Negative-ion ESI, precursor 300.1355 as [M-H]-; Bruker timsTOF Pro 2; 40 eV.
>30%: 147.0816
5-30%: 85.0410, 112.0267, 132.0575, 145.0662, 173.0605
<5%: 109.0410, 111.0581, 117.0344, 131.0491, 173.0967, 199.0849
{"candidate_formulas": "C16H19N3O3 (+0.4 ppm), C9H19N9OS (-1.8 ppm), C9H24FN5OS2 (+7.1 ppm), C10H21F2N3O5 (-7.1 ppm), C9H24N3O6P (+8.3 ppm); 30 CHNOPSFCl formulas within 10 ppm", "formula": "C16H19N3O3", "precursor_ion": "C16H18N3O3-", "fragments": "173.0605 C11H9O2-; 147.0816 C10H11O-; 85.0410 C3H5N2O-", "smiles": "Cc1noc(C(C)NC(=O)CC2CCOc3ccccc32)n1"}
